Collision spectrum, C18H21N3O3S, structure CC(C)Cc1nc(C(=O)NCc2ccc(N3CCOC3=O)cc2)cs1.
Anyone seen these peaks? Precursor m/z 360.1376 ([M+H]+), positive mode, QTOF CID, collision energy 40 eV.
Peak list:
90.047 33 C7H6+
105.071 39
117.058 68 C8H7N+
131.074 21 C9H9N+
132.082 999 C9H10N+
168.049 79 C8H10NOS+
176.072 549 C10H10NO2+
Collision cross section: 204.6
